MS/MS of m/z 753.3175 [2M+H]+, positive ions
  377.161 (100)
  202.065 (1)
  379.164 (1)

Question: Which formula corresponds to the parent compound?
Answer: C21H20N4O3
Question: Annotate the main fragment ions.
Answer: 377.161 C21H21N4O3+
Question: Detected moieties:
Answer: amide, phenol, benzene ring, pyridine, pyrazole
Question: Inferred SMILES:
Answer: Cn1cc(-n2cc(C(=O)N3Cc4ccc(O)cc4C4(CC4)C3)ccc2=O)cn1
Question: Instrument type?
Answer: Bruker timsTOF Pro 2
Question: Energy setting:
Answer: 20 eV
Question: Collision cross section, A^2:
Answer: 270.9
